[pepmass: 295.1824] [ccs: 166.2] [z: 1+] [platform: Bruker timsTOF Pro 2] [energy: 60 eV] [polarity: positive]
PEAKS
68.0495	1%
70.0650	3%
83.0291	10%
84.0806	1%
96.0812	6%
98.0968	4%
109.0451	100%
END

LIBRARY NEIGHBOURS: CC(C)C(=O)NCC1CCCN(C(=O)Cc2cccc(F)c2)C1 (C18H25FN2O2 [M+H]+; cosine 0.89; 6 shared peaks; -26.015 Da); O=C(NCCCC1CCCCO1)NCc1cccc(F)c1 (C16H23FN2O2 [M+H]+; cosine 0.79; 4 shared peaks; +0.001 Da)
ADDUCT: [M+H]+
NEUTRAL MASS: 294.1744
CANDIDATE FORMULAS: C18H27ClO (+0.3 ppm), C16H23FN2O2 (+2.6 ppm), C11H21F3N6 (-9.7 ppm); 14 CHNOPSFCl formulas within 10 ppm
FORMULA: C16H23FN2O2
DIAGNOSTIC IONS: 109.0451 = fluorobenzyl
SMILES: CNC(=O)CCN1CCCC(OCc2ccccc2F)C1
